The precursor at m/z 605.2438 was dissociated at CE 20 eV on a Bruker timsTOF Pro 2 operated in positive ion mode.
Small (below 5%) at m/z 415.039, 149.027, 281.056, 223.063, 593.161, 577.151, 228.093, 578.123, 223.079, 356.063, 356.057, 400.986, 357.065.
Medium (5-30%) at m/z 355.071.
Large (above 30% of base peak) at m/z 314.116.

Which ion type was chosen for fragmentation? [2M+Na]+
Write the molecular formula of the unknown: C16H18FNO3
Label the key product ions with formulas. 314.116 C16H18FNNaO3+
Annotation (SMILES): CCc1ccc2occ(C(=O)N3CC(F)CC3CO)c2c1
